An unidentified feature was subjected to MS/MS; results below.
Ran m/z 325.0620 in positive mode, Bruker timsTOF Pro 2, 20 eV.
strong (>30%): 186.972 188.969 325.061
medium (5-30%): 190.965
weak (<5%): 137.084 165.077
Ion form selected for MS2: [M+H]+
Neutral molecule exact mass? 324.0545
Q: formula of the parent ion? C14H15Cl2N4O+
Fragment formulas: 186.972 C8H5Cl2O+
How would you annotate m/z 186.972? C8H5Cl2O+
Precursor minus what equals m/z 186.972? C6H10N4
What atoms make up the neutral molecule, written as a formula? C14H14Cl2N4O
How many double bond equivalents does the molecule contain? 9
Functional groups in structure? amide; benzene ring; pyrrolidine; aryl chloride
Annotation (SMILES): Cc1ccc(C(=O)N2CCC(c3nnc[nH]3)C2)c(Cl)c1Cl
